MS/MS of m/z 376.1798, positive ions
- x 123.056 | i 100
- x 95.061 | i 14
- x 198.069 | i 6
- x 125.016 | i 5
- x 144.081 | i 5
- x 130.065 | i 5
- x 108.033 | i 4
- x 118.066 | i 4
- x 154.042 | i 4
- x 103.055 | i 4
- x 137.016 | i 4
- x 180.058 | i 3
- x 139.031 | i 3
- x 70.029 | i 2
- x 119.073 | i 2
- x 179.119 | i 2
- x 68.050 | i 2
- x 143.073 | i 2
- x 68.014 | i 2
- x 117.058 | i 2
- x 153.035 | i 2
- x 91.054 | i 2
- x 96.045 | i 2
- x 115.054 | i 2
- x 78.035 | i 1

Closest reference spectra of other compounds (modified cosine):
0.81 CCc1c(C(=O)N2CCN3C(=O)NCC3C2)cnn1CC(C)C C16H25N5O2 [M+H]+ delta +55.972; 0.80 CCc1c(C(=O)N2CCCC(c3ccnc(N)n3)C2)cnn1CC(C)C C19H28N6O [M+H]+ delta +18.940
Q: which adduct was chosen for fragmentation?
[M+H]+
Formula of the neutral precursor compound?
C20H26ClN3O2
Diagnostic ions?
125.016 = chlorobenzyl
Please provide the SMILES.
CCc1c(C(=O)N2CCOC(c3ccccc3Cl)C2)cnn1CC(C)C
Instrument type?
Bruker timsTOF Pro 2
Energy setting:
60 eV
Collision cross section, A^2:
191.1
